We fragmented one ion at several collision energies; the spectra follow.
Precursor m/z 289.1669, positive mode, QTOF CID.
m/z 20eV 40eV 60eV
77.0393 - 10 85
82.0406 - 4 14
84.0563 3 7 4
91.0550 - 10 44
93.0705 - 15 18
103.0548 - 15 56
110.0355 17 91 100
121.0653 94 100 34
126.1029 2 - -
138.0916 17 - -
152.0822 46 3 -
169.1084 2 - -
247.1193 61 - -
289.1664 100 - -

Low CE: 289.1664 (C15H21N4O2+) most intense. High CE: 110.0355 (C4H4N3O+) most intense.
Question: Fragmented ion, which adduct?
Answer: [M+H]+
Question: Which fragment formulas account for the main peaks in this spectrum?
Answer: 247.1193 C12H15N4O2+, 152.0822 C7H10N3O+, 138.0916 C8H12NO+, 121.0653 C8H9O+, 110.0355 C4H4N3O+, 103.0548 C8H7+, 93.0705 C7H9+, 91.0550 C7H7+
Question: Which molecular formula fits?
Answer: C15H20N4O2
Question: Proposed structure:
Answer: CC(C)n1cc(NC(=O)NCCc2ccc(O)cc2)cn1
